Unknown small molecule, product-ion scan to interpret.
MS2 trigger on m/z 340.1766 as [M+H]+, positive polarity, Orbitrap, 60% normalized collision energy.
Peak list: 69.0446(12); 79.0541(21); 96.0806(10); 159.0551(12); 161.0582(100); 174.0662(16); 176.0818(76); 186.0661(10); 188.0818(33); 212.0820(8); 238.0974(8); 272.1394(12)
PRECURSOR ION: C18H22N5O2+
FORMULA: C18H21N5O2
GROUPS: alcohol, methoxy, benzene ring, imidazole, pyrimidine
SMILES: COc1cccc2c(NC3CC(Cn4ccnc4)CC3O)ncnc12
